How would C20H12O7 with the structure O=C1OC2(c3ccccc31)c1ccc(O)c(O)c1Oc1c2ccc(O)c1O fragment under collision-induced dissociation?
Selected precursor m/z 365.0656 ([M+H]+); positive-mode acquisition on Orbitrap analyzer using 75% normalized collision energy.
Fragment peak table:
<pre>
97.028 13
165.070 11
178.078 21
179.086 18
189.070 100
190.078 14
191.086 13
207.081 14
217.065 34
218.073 11
245.061 18
247.076 14
263.071 13
273.056 11
303.067 14
319.061 10
</pre>
